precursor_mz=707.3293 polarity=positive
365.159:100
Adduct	[2M+Na]+
Formula	C18H22N4O3
Fragments	365.159 C18H22N4NaO3+
Instrument	Bruker timsTOF Pro 2
Collision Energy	60 eV
Ccs	253.8
